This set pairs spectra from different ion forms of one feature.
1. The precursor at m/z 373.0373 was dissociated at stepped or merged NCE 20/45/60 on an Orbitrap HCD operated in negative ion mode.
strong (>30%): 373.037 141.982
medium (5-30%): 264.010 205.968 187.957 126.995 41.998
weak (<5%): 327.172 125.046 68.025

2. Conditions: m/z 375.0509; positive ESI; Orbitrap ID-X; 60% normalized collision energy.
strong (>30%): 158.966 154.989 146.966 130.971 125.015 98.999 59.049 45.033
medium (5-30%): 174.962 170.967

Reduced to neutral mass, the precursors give 374.0446 from 373.0373 as [M-H]-; 374.0436 from 375.0509 as [M+H]+.
Q: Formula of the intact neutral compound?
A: C13H15ClN4O5S
Q: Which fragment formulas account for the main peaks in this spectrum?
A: from the [M-H]- precursor, 264.010 C9H11ClNO4S-; 205.968 C6H5ClNO3S-; 187.957 C6H3ClNO2S-; 126.995 C6H4ClO-; 41.998 CNO-
Q: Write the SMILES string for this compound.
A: C(COC)Oc1ccc(Cl)cc1S(=O)(=O)NC(=O)Cn1cncn1
